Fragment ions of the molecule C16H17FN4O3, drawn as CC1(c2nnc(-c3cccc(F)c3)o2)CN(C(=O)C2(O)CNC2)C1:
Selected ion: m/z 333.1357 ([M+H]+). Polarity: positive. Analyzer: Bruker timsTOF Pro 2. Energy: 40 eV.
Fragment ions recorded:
dominant (> 30 %) | 205.0783
intermediate (5–30 %) | 72.0450; 122.0412; 123.0250; 162.0728; 177.0835
minor (≤ 5 %) | 261.0673
CCS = 184.5
